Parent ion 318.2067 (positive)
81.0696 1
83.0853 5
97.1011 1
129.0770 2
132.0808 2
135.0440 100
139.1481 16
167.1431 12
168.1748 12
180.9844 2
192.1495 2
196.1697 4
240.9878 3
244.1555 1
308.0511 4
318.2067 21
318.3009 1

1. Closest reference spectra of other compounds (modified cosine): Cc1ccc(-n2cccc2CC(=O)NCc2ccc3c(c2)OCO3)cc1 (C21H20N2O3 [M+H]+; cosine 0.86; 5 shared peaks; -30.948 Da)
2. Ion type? [M+H]+
3. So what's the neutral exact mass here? 317.1991
4. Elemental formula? C19H27NO3
5. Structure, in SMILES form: CCCCC1CCC(C(=O)NCc2ccc3c(c2)OCO3)CC1
6. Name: N-(1,3-benzodioxol-5-ylmethyl)-4-butylcyclohexanecarboxamide
7. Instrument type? Orbitrap ID-X
8. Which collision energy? NCE 15
